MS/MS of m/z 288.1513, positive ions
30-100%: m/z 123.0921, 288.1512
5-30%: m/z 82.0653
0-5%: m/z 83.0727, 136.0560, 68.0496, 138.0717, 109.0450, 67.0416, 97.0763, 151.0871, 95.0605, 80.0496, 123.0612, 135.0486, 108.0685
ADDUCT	[M+H]+
CANDIDATE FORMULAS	C18H22ClN (-0.2 ppm), C16H18FN3O (+2.2 ppm), C14H23FNO2P (-3.6 ppm); 17 CHNOPSFCl formulas within 10 ppm
FORMULA	C16H18FN3O
GROUPS	amide, benzene ring, pyrazole, aryl fluoride
SMILES	Cc1n[nH]c(C)c1C(C)C(=O)N1Cc2cccc(F)c2C1
INSTRUMENT	Bruker timsTOF Pro 2
COLLISION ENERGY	20/40/60 eV combined
CCS	174.0
